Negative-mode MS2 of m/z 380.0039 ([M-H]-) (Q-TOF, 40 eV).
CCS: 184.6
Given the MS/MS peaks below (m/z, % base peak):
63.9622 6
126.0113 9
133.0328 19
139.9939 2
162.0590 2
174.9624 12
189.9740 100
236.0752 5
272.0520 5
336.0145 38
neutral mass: 381.0108
precursor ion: C13H15ClNO6S2-
fragments: 336.0145 C12H15ClNO4S2-, 189.9740 C6H5ClNO2S-, 174.9624 C6H4ClO2S-, 133.0328 C5H9O2S-, 63.9622 O2S-
neutral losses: CO2 (carbon dioxide) to 336.0145
formula: C13H16ClNO6S2
rdbe: 6
groups: carboxylic acid; sulfonamide; benzene ring; aryl chloride
name: 3-chloro-4-{[(1,1-dioxo-1lambda6-thian-3-yl)methyl]sulfamoyl}benzoic acid
smiles: O=S(=O)(NCC1CCCS(=O)(=O)C1)c1ccc(C(=O)O)cc1Cl
